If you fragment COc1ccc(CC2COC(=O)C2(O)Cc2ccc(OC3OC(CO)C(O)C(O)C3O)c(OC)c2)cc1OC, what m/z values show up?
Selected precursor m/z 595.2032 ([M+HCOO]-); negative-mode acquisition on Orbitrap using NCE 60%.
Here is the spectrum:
{"peaks": [[193.0856, 280, "C11H13O3-"], [136.0520, 180, "C8H8O2-"], [122.0365, 144, "C7H6O2-"], [99.0080, 1000, "C4H3O3-"], [44.9976, 474, "CHO2-"]]}
